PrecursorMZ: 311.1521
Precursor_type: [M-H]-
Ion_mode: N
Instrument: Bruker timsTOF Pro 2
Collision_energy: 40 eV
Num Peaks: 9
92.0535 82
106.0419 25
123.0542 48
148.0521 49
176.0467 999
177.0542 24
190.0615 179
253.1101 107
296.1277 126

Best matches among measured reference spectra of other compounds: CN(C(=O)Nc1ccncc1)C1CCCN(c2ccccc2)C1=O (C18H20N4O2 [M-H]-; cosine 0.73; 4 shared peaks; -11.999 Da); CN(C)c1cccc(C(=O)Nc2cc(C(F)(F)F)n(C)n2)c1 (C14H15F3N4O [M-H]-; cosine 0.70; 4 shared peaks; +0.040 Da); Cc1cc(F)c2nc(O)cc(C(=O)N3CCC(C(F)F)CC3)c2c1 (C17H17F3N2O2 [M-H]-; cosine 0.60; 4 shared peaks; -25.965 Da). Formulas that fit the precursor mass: C8H22FN8O2P (+2.0 ppm), C17H20N4O2 (+2.4 ppm), C13H25FO7 (+3.0 ppm), C16H25ClN2O2 (-3.5 ppm), C12H20F4N4O (+6.6 ppm); 32 CHNOPSFCl formulas within 10 ppm. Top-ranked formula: C17H20N4O2. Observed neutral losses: CH3 (a methyl radical) to 296.1277. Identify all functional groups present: amide; lactam; benzene ring; pyrazole. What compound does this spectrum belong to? N,3-dimethyl-N-(2-oxo-1-phenylpiperidin-3-yl)-1H-pyrazole-5-carboxamide. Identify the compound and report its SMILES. Cc1cc(C(=O)N(C)C2CCCN(c3ccccc3)C2=O)[nH]n1.
